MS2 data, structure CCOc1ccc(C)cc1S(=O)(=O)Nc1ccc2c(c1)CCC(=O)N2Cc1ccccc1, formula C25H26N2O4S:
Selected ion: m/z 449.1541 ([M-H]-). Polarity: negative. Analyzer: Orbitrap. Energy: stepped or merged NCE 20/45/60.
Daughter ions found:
mz,intensity,formula
107.0496,35,C7H7O-
122.0365,11,
159.0556,10,C9H7N2O-
199.0424,100,C9H11O3S-
251.1182,9,C16H15N2O-
330.1040,8,C17H18N2O3S-
358.0982,76,C18H18N2O4S-
449.1537,62,C25H25N2O4S-
